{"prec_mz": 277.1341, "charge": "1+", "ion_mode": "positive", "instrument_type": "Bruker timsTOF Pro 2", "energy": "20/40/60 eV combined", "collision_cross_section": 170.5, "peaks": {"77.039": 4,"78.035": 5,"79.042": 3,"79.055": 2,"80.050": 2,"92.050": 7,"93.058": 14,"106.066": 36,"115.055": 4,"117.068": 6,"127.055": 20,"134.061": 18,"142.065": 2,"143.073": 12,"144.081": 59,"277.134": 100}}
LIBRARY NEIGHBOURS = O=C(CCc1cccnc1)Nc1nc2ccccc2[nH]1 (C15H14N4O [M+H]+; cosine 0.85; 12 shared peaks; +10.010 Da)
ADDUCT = [M+H]+
FORMULA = C18H16N2O
SMILES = O=C(CCc1cccnc1)Nc1cccc2ccccc12
